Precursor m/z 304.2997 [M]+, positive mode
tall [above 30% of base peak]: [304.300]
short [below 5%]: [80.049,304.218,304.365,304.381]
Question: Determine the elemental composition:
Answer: C21H38N+
Question: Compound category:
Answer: Pyridines and derivatives / Pyridinium derivatives
Question: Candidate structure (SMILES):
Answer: CCCCCCCCCCCCCCCC[n+]1ccccc1
Question: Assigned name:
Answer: Cetylpyridinium
Question: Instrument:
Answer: Orbitrap ID-X
Question: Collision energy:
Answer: NCE 20%
